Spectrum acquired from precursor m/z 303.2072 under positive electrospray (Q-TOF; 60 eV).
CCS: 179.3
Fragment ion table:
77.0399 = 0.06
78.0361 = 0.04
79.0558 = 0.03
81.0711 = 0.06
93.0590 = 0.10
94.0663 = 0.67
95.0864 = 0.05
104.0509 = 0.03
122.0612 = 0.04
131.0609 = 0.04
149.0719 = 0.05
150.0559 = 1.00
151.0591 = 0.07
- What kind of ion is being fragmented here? [M+H]+
- Candidate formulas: C18H26N2O2 (+1.6 ppm), C17H31ClO2 (-4.4 ppm), C13H26F4N2O (+5.9 ppm); 11 CHNOPSFCl formulas within 10 ppm
- Which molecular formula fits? C18H26N2O2
- Peak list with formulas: 150.0559 C8H8NO2+; 94.0663 C6H8N+; 93.0590 C6H7N+
- Can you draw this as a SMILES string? Cc1cc(C)c(C(=O)NC2CCC3CCCCC3C2)c(=O)[nH]1
- Name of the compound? N-(decahydronaphthalen-2-yl)-4,6-dimethyl-2-oxo-1,2-dihydropyridine-3-carboxamide
